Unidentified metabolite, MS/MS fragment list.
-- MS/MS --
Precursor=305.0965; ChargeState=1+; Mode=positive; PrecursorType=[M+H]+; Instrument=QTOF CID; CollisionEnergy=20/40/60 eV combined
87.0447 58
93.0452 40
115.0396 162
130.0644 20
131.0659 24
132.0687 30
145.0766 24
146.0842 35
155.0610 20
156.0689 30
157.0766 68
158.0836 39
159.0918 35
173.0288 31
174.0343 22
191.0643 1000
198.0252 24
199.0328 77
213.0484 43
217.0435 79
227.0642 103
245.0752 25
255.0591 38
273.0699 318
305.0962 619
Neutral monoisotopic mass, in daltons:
304.0882
Give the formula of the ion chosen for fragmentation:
C15H17N2O3S+
Main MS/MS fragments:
273.0699 C14H13N2O2S+; 227.0642 C13H11N2S+; 217.0435 C11H9N2OS+; 191.0643 C10H11N2S+; 115.0396 C5H7O3+
Suggest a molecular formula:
C15H16N2O3S
Present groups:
ester, amide, methoxy, pyridine, thiophene
Connectivity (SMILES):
COC(=O)CCC(=O)Nc1cccnc1-c1csc(C)c1
